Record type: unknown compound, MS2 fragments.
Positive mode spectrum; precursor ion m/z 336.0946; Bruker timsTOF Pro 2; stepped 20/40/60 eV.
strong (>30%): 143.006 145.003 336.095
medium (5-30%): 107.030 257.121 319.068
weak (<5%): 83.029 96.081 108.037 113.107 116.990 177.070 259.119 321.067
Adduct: [M+H]+
Neutral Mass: 335.0871
Precursor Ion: C13H20ClFN3O2S+
Fragments: 319.068 C13H17ClFN2O2S+; 257.121 C13H19ClFN2+; 143.006 C7H5ClF+; 108.037 C7H5F+; 107.030 C7H4F+
Neutral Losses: H3N (ammonia) to 319.068
Formula: C13H19ClFN3O2S
Rdbe: 5
Groups: tertiary amine, sulfonamide, benzene ring, piperidine, aryl fluoride, aryl chloride
Smiles: C1CCN(Cc2ccc(F)cc2Cl)CC1CNS(N)(=O)=O
